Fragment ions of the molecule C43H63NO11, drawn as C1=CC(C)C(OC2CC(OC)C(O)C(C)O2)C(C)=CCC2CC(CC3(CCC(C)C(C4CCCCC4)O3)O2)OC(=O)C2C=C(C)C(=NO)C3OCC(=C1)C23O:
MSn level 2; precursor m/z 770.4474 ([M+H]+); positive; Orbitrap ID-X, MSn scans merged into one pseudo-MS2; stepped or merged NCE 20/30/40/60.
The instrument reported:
67.0541:100 95.0854:53 203.1793:48 95.0490:38 152.0620:34 145.1011:31 41.0386:24 105.0698:23 55.0542:22 145.0855:20 59.0490:19 65.0385:18 113.0594:17 151.0750:15 276.1228:15 150.0464:14 79.0541:14 91.0541:13 115.0542:13 81.0697:11
